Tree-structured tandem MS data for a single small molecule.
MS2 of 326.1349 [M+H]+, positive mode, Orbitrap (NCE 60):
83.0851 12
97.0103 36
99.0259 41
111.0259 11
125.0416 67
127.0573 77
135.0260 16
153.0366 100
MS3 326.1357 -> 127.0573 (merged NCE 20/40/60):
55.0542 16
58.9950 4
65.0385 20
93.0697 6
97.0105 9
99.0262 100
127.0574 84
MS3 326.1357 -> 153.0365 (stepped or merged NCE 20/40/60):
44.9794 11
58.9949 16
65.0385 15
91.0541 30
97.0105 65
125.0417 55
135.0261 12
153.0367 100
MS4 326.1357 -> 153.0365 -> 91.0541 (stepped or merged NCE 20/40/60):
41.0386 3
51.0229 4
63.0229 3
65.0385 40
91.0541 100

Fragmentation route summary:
C15H24N3OS2+ -(C8H13N3OS)-> C7H11S+
C15H24N3OS2+ -(C7H15N3S)-> C8H9OS+ -(CH2OS)-> C7H7+
Question: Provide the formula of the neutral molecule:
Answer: C15H23N3OS2
Question: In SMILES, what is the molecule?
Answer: CCc1c(C(=O)NNC(=S)NC2CCCCC2)csc1C
